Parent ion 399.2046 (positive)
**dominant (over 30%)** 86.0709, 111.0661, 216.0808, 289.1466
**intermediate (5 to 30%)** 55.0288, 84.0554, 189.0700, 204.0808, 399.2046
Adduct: [M+H]+
Formula: C22H22N8
Rdbe: 16
Smiles: C(=NNC1=NCCN1)c1c2ccccc2c(C=NNC2=NCCN2)c2ccccc12
Name: Bisantrene
Instrument: Orbitrap ID-X
Collision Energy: merged NCE 20/60
